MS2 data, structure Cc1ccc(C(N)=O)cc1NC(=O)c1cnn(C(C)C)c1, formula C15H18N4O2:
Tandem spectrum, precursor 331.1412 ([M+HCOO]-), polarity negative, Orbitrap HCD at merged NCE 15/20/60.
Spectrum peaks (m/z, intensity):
285.1350 | 100 / 67.0300 | 17 / 44.9978 | 13 / 109.0771 | 13 / 41.9983 | 11 / 149.0721 | 10 / 263.0782 | 9 / 134.0361 | 6
